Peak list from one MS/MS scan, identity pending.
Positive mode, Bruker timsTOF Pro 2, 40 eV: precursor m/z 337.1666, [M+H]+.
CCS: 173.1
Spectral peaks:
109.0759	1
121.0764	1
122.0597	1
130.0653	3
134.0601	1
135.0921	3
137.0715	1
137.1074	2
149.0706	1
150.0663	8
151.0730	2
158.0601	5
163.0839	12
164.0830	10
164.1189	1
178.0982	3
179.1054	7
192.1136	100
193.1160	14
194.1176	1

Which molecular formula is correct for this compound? C19H20N4O2
Give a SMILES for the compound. CCn1nc2c(cc1=O)CN(Cc1cc(-c3ccccc3)no1)CC2
